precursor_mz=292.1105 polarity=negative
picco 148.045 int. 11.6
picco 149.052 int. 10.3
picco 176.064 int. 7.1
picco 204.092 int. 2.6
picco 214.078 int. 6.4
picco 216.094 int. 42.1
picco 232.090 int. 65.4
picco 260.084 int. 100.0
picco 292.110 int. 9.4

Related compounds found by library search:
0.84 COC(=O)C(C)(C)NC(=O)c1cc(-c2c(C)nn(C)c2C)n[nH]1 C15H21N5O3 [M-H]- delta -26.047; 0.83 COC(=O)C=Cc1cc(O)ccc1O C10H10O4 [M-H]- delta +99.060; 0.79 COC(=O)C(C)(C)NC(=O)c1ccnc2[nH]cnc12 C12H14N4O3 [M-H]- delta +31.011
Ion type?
[M-H]-
Possible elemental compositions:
C6H18ClF2N7O2 (-0.3 ppm), C14H16FN3O3 (+0.7 ppm), C11H20ClF4NO (+2.8 ppm), C11H17F2N3O4 (-3.2 ppm), C22H15N (-9.1 ppm); 28 CHNOPSFCl formulas within 10 ppm
Which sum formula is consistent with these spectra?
C14H16FN3O3
Annotated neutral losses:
CH4O (methanol) to 260.084
Proposed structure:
COC(=O)C1CC(O)CN1Cc1nc2c(F)cccc2[nH]1
Which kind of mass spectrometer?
Bruker timsTOF Pro 2
CE:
20 eV
Collision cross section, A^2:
167.0
